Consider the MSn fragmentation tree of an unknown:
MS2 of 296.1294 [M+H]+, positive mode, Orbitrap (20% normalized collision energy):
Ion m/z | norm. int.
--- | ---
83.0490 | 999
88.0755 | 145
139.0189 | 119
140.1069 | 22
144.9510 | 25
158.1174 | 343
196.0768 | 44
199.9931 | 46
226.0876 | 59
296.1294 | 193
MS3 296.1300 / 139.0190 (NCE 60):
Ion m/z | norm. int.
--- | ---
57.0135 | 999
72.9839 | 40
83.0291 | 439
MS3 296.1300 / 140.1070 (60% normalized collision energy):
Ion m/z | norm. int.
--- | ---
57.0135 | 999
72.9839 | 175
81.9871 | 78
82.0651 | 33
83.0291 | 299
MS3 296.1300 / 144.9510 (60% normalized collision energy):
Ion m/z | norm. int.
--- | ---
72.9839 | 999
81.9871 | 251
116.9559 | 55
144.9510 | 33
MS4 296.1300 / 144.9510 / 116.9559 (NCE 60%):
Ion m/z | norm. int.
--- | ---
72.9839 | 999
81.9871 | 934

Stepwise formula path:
C15H19FNO4+, minus C8H15NO2 gives C7H4FO2+
C15H19FNO4+, minus C7H5FO3 gives C8H14NO+
{"formula": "C15H18FNO4", "smiles": "Oc1cccc(F)c1C(=O)N1CC(C)OC2(CCOC2)C1"}
